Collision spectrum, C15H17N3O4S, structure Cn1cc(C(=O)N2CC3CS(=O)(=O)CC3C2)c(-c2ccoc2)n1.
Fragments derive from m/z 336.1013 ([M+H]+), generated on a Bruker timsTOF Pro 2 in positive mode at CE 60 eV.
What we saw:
moz 147.0559, rel_int 1.000 / moz 175.0511, rel_int 0.365 / moz 119.0611, rel_int 0.188 / moz 106.0296, rel_int 0.083 / moz 92.0501, rel_int 0.077 / moz 134.0241, rel_int 0.067 / moz 78.0342, rel_int 0.038 / moz 90.0345, rel_int 0.030 / moz 118.0534, rel_int 0.026
Ion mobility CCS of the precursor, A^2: 174.6
